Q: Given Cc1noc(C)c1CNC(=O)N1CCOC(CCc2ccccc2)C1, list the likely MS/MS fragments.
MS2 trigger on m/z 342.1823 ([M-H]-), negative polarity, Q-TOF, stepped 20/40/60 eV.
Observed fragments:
# 0-5%
77.040 [C6H5-],115.056 [C9H7-]
# 5-30%
131.049 [C9H7O-],190.123 [C12H16NO-],233.130 [C13H17N2O2-],342.182 [C19H24N3O3-]
# 30-100%
133.066 [C9H9O-]
CCS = 189.8
